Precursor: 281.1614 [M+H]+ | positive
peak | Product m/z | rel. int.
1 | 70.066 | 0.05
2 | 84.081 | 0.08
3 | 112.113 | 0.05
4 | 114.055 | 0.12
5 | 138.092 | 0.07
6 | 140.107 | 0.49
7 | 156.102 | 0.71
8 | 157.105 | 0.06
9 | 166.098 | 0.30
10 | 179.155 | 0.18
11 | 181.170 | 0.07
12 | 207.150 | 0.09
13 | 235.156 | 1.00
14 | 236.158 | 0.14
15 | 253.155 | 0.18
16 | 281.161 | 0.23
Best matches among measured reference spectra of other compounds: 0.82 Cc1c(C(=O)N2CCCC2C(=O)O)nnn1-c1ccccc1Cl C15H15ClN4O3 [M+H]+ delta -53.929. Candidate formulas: C13H20N4O3 (+2.1 ppm), C13H20F4N2 (-7.6 ppm), C13H23ClF2N2 (+8.4 ppm); 12 CHNOPSFCl formulas within 10 ppm. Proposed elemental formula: C13H20N4O3. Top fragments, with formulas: 235.156 C12H19N4O+, 166.098 C8H12N3O+, 114.055 C5H8NO2+, 84.081 C5H10N+, 70.066 C4H8N+. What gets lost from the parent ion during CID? CH2O2 (formic acid (or H2O + CO)) to 235.156. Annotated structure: CC(C)CCn1cc(C(=O)N2CCCC2C(=O)O)nn1. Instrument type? Bruker timsTOF Pro 2. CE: 20 eV. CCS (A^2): 168.7.
